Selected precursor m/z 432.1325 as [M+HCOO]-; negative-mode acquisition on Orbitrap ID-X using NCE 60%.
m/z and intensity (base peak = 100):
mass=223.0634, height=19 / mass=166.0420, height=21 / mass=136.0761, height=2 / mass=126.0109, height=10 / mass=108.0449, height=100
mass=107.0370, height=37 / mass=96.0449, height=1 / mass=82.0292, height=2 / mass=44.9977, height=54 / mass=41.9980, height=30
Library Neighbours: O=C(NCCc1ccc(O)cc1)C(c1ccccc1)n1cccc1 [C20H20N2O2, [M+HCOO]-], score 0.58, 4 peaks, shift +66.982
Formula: C20H22ClN3O3
Precursor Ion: C21H23ClN3O5-
Fragments: 223.0634 C11H12ClN2O-, 108.0449 C6H6NO-, 41.9980 CNO-
Smiles: CCOc1ccccc1NC(=O)NCC1CC(=O)N(c2ccc(Cl)cc2)C1
